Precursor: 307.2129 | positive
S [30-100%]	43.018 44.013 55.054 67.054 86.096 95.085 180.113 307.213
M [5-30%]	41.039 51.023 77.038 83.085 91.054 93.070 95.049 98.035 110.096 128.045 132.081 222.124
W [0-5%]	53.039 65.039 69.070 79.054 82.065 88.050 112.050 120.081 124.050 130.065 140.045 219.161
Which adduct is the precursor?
[M+H]+
Give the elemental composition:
C16H26N4O2
Annotate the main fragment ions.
180.113 C9H14N3O+; 95.085 C7H11+; 86.096 C5H12N+; 44.013 CH2NO+; 43.018 C2H3O+
Calc. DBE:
6
Which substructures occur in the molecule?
amide; tertiary amine; piperidine
SMILES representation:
Cc1nc(C(=O)NCC2(N3CCCCC3)CCCCC2)no1
Instrument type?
Orbitrap ID-X, MSn scans merged into one pseudo-MS2
Energy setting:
NCE 20/30/40/60 merged
